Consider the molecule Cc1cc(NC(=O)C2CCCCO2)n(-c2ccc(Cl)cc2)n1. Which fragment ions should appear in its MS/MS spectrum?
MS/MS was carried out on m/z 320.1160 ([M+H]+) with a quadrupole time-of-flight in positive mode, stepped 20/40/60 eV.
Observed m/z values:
{85.0650, 10.2}|{132.0690, 29.3}|{167.0377, 9.4}|{208.0642, 46.4}|{234.0429, 11.2}|{292.1210, 7.3}|{320.1170, 100.0}
